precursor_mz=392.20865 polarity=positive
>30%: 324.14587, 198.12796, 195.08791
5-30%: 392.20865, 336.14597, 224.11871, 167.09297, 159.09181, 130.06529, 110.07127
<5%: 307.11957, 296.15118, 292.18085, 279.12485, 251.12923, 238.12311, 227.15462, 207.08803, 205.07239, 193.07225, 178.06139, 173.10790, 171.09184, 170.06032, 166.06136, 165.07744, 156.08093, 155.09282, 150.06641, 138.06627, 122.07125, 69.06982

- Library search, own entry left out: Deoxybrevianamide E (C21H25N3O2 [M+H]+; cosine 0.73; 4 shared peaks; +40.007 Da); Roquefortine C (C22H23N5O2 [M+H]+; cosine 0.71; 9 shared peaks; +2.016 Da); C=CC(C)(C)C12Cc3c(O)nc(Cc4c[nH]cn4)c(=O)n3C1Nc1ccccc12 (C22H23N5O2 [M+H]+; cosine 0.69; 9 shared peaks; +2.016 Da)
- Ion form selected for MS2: [M+H]+
- What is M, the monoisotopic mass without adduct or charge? 391.2008
- What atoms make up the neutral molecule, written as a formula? C22H25N5O2
- Signature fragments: 110.07127 = histidine immonium
- Assign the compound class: Indoles and derivatives / Pyrroloindoles
- Enter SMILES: C=CC(C)(C)C12CC3C(=O)NC(Cc4cnc[nH]4)C(=O)N3C1Nc1ccccc12
- Record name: 3,12-Dihydroroquefortine
- Producer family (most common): Trichocomaceae
- Instrument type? Orbitrap ID-X
- Collision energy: 30% (normalized)
